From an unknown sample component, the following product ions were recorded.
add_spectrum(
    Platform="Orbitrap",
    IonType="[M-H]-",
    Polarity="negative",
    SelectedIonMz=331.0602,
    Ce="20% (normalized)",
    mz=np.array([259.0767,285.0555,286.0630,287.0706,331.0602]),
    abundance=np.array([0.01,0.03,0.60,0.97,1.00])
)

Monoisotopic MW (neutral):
332.0685
Q: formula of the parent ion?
C20H11O5-
Assigned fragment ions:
287.0706 C19H11O3-; 286.0630 C19H10O3-
Calculated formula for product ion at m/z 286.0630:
C19H10O3-
Which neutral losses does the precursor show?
CO2 (carbon dioxide) to 287.0706
What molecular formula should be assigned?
C20H12O5
rdbe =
15
Predicted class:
1-benzopyrans
Which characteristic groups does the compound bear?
lactone, phenol, benzene ring
Which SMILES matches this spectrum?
O=C1OC2(c3ccc(O)cc3Oc3cc(O)ccc32)c2ccccc21
Molecule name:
fluorescein
